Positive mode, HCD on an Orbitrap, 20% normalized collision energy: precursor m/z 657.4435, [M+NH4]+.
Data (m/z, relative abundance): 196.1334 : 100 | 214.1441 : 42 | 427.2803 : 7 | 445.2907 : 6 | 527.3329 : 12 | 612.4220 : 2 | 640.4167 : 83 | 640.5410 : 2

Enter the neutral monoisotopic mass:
639.4095
What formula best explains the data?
C33H57N3O9
Major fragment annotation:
640.4167 C33H58N3O9+
So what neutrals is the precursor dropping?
H3N (ammonia from the adduct) to 640.4167
Which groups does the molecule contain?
lactone, lactam
Give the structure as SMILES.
CC(C)C1OC(=O)C(C(C)C)N(C)C(=O)C(C(C)C)OC(=O)C(C(C)C)N(C)C(=O)C(C(C)C)OC(=O)C(C(C)C)N(C)C1=O
Compound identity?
Enniatin B
Has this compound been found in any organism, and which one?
Fusarium acuminatum, Gibberella tricincta, Gibberella intricans and others
